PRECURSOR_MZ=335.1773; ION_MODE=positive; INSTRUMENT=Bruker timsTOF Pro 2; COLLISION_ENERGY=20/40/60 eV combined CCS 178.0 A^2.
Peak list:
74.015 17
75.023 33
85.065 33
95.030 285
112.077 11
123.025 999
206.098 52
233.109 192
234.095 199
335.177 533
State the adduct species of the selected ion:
[M+H]+
Neutral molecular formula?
C18H23FN2O3
Please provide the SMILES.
C1CCN(C(=O)c2ccc(F)cc2)CC1C(=O)NC1(C)CCOC1
